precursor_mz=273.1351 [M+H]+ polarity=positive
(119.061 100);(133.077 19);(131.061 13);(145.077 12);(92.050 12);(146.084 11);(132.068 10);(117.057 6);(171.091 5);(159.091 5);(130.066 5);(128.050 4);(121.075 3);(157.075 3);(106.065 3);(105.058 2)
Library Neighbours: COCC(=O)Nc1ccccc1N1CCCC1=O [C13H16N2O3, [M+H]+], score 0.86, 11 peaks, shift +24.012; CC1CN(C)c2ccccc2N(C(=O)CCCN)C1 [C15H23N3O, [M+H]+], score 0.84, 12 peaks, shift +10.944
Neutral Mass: 272.1273
Candidate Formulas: C6H18ClFN8O (+0.8 ppm), C9H19F3N4S (-1.6 ppm), C14H16N4O2 (+1.8 ppm), C12H21N2O3P (-4.2 ppm), C9H16F4N4O (+6.6 ppm); 20 CHNOPSFCl formulas within 10 ppm
Formula: C14H16N4O2
Fragments: 133.077 C8H9N2+, 131.061 C8H7N2+, 119.061 C7H7N2+
Smiles: Cc1noc(CNc2ccccc2N2CCCC2=O)n1
Instrument: Bruker timsTOF Pro 2
Collision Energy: 60 eV
Ccs: 225.2
